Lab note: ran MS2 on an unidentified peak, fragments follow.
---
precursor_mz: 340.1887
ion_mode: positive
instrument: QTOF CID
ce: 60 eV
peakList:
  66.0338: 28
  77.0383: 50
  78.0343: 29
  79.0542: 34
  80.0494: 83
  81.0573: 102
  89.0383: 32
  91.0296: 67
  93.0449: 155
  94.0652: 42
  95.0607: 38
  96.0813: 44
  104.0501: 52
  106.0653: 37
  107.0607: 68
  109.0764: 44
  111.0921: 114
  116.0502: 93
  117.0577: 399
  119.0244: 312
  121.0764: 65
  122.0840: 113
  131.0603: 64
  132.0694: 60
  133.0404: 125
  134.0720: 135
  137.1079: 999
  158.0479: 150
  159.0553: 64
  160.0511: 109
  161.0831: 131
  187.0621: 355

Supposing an [M+H]+ ion, M works out to 340.1887 - 1.0073 = 339.1814 Da.
Of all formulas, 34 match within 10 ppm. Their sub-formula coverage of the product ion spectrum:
C14H22FN7O2 -1.4 ppm, 92%
C17H21N7O +2.0 ppm, 100%
C15H26N5O2P -2.9 ppm, 92%
C14H25N7OS -8.0 ppm, 92%
C17H26FN3OS +9.9 ppm, 92%
The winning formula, C17H21N7O, shows a +2.0 ppm deviation and RDBE 11.
Main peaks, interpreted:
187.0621 C9H7N4O+, loss of C8H15N3
137.1079 C8H13N2+, loss of C9H9N5O
134.0720 C7H8N3+, loss of C10H14N4O
119.0244 C6H3N2O+, loss of C11H19N5
93.0449 C5H5N2+, loss of C12H17N5O
Substructure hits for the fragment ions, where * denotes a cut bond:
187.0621 *C(=O)Nc1ccc(-n2cccn2)nc1
137.1079 *C(C)c1c(C)nn(C)c1C
119.0244 *C(=O)Nc1ccc(*)nc1
Conclusion: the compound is Cc1nn(C)c(C)c1C(C)NC(=O)Nc1ccc(-n2cccn2)nc1, formula C17H21N7O.
